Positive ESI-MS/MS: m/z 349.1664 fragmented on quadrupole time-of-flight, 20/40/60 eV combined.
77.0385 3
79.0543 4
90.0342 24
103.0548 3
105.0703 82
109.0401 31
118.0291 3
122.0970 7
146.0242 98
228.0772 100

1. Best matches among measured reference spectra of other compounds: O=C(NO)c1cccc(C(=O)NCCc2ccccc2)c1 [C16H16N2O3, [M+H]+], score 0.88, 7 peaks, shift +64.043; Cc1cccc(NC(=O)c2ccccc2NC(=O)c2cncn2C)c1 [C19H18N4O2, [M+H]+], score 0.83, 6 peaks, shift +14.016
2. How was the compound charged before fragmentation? [M+H]+
3. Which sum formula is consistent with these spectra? C20H20N4O2
4. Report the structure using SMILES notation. Cc1ccc(CNC(=O)c2ccccc2NC(=O)c2ccnn2C)cc1
